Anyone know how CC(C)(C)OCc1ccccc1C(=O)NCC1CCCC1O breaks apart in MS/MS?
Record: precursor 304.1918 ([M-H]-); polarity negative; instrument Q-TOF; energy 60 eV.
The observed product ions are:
77.040 [5%] <C6H5->
81.033 [8%] <C5H5O->
93.036 [8%] <C6H5O->
102.036 [47%] <C7H4N->
105.034 [7%] <C7H5O->
116.050 [5%] <C8H6N->
132.045 [100%] <C8H6NO->
CCS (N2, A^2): 180.3
